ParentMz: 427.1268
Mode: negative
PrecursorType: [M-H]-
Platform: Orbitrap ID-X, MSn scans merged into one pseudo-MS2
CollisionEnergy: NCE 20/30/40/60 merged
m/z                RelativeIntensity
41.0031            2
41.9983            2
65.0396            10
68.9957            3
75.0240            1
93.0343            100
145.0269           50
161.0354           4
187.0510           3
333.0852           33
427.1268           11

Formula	C23H19F3N2O3
Smiles	O=C(NCCOc1ccccc1)c1ccccc1NC(=O)c1ccccc1C(F)(F)F
Name	N-(2-phenoxyethyl)-2-{[2-(trifluoromethyl)benzoyl]amino}benzamide
